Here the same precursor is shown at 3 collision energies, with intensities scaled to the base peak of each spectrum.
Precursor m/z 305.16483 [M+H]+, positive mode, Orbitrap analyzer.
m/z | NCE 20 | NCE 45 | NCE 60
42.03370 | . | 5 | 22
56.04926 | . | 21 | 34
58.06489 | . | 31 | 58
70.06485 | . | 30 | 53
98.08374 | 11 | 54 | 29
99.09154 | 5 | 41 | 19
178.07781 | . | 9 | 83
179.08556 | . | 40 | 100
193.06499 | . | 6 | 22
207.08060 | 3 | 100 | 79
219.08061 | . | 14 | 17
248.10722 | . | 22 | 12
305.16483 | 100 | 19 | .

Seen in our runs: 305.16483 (C20H21N2O+) tops the low-energy scan, 179.08556 (C14H11+) tops the high-energy scan.
Peak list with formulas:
248.10722 C17H14NO+, 219.08061 C16H11O+, 207.08060 C15H11O+, 179.08556 C14H11+, 178.07781 C14H10+, 99.09154 C5H11N2+, 98.08374 C5H10N2+, 70.06485 C4H8N+
Suggest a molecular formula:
C20H20N2O
What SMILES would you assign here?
CN1CCN(c2cc3ccccc3c(=O)c3ccccc23)CC1
